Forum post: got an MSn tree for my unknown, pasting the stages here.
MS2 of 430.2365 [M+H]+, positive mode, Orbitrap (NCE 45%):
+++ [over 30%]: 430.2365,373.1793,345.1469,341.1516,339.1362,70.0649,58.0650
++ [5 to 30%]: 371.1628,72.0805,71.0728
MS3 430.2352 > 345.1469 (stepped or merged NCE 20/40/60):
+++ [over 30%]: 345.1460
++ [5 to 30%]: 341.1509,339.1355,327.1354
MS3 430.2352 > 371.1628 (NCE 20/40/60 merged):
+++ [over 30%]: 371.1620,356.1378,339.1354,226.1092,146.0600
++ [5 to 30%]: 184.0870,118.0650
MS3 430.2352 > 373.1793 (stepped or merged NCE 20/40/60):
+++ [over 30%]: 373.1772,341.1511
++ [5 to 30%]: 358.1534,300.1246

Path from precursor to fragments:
C24H28N7O+ -(C5H11N)-> C19H17N6O+
C24H28N7O+ -(C3H9N)-> C21H19N6O+
C24H28N7O+ -(C3H7N)-> C21H21N6O+
Q: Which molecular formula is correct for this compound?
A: C24H27N7O
Q: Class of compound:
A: Diazinanes / Piperazines
Q: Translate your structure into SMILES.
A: COc1cc(N2CCN(C)CC2)ccc1Nc1nccc(-c2cn(C)c3cnccc23)n1
